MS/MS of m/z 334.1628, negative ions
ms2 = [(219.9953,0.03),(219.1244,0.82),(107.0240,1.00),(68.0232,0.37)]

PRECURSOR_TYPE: [M+HCOO]-
Candidate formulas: C18H21F2N (+1.4 ppm), C13H19N7O (-1.8 ppm), C12H24ClN5O (-8.1 ppm); 13 CHNOPSFCl formulas within 10 ppm
Which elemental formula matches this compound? C13H19N7O
Propose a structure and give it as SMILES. CN(C)C1CN(C(=O)Cc2ncc[nH]2)CC1n1ccnn1
MS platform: Bruker timsTOF Pro 2
Energy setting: 40 eV
CCS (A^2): 258.6
